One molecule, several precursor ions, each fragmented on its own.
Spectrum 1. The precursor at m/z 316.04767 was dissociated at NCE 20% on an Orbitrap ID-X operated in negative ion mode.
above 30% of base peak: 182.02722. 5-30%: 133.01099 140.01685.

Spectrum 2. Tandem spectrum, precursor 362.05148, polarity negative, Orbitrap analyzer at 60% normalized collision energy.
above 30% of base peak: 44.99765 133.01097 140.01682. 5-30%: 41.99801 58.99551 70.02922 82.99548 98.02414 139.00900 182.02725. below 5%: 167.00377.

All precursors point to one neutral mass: 317.0549 from 316.04767 as [M-H]-, 317.0533 from 362.05148 as [M+HCOO]-.
1. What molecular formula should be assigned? C16H15NO2S2
2. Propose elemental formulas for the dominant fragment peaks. from the [M-H]- precursor, 182.02722 C8H8NO2S-; 140.01685 C6H6NOS-; 133.01099 C8H5S-
3. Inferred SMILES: CC(O)(CNC(=O)c1ccsc1)c1cc2ccccc2s1
4. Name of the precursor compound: N-[2-(1-benzothiophen-2-yl)-2-hydroxypropyl]thiophene-3-carboxamide
